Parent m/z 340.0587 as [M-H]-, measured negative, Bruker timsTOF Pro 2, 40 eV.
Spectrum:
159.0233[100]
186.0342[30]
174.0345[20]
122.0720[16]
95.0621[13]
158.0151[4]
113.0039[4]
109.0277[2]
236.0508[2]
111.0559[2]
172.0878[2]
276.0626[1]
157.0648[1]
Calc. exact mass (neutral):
341.0657
Fragment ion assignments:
186.0342 C6H8N3O2S-; 174.0345 C5H8N3O2S-; 159.0233 C5H7N2O2S-
Can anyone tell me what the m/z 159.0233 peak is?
C5H7N2O2S-
What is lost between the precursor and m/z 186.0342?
C5H5F3O2
Empirical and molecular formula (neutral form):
C11H14F3N3O4S
Unsaturation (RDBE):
5
Functional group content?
carboxylic acid; sulfonamide; pyrrolidine; imidazole; trifluoromethyl
Candidate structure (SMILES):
Cc1nc(S(=O)(=O)N2CC(C(=O)O)C(C(F)(F)F)C2)cn1C
What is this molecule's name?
(3S,4S)-1-[(1,2-dimethyl-1H-imidazol-4-yl)sulfonyl]-4-(trifluoromethyl)pyrrolidine-3-carboxylic acid
